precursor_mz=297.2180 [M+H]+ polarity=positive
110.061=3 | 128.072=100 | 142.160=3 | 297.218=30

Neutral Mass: 296.2100
Formula: C16H28N2O3
Smiles: CC(C)N(C(=O)CN1CCC(C(=O)O)C1)C1CCCCC1
Instrument: Bruker timsTOF Pro 2
Collision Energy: 20/40/60 eV combined
Ccs: 177.5
